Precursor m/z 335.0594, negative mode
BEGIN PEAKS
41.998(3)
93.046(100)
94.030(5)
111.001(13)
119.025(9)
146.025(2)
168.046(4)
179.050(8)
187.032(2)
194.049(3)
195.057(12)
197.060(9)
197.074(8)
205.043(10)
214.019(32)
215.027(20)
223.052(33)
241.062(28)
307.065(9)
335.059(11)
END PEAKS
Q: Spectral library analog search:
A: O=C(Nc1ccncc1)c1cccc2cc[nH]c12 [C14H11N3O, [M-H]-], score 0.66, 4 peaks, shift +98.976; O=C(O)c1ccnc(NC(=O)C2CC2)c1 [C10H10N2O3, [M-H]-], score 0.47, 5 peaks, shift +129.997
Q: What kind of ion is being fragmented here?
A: [M-H]-
Q: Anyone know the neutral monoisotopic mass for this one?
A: 336.0666
Q: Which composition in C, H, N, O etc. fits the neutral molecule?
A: C19H13ClN2O2
Q: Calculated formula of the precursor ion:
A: C19H12ClN2O2-
Q: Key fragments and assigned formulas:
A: 223.052 C13H7N2O2-; 214.019 C13H7ClO-; 93.046 C5H5N2-
Q: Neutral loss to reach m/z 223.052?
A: C6H5Cl
Q: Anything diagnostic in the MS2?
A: 41.998 = cyanate
Q: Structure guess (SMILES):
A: O=C(Nc1ccncc1)c1ccccc1C(=O)c1ccc(Cl)cc1
Q: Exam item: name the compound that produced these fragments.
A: 2-(4-chlorobenzoyl)-N-(pyridin-4-yl)benzamide
Q: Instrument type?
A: Orbitrap ID-X
Q: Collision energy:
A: NCE 45
